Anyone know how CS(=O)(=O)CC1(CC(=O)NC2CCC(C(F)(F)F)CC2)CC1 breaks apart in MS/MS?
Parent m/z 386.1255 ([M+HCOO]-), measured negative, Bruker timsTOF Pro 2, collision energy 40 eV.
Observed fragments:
> 30 %: [78.986 [CH3O2S-], 147.049 [C6H11O2S-]]
5–30 %: [132.025]
≤ 5 %: [77.977 [CH2O2S-]]
